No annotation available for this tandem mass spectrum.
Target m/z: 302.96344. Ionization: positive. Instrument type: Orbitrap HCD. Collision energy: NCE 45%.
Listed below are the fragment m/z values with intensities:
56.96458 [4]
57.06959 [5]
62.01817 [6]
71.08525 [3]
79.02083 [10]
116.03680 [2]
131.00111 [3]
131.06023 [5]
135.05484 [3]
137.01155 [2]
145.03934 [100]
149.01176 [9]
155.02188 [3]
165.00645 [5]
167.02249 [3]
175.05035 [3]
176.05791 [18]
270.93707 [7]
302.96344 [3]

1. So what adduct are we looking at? [M+H]+
2. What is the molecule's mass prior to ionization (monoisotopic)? 301.9552
3. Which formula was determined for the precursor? C9H8IN2O2+
4. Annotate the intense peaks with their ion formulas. 270.93707 C8H4IN2O+; 176.05791 C9H8N2O2+; 145.03934 C8H5N2O+
5. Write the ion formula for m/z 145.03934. C8H5N2O+
6. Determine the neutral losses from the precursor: CH4O (methanol) to 270.93707; I (an iodine radical) to 176.05791
7. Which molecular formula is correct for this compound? C9H7IN2O2
8. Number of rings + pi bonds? 7
9. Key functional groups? ester, methoxy, benzene ring, pyrazole
10. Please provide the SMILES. c1ccc(C(=O)OC)c2c(I)[nH]nc12
11. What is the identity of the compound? Methyl 3-iodo-1H-indazole-4-carboxylate
